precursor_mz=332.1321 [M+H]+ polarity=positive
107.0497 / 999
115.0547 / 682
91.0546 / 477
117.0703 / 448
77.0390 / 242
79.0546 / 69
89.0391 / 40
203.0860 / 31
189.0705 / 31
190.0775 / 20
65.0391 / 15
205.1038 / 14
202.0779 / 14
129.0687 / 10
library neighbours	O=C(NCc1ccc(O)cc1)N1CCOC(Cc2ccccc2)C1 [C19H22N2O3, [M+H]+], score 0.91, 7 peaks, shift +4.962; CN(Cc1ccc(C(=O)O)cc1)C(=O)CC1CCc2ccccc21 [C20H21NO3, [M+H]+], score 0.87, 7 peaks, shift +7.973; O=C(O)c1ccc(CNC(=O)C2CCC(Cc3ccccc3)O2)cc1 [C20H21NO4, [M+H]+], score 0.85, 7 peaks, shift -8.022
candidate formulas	C18H21NO3S (+1.8 ppm), C8H19F2N7O3S (+3.0 ppm), C11H21F3N3O3P (-7.4 ppm); 57 CHNOPSFCl formulas within 10 ppm
formula	C18H21NO3S
smiles	O=S(=O)(CCO)c1ccc(CNC2Cc3ccccc3C2)cc1
instrument	Bruker timsTOF Pro 2
collision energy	60 eV
ccs	188.2
